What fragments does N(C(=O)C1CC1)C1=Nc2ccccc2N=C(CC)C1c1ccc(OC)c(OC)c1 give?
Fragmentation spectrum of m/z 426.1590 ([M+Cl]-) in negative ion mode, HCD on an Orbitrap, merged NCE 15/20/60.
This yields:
146.024 (100), 157.076 (5), 161.047 (61), 175.086 (4), 176.070 (69), 185.047 (4), 390.180 (68)
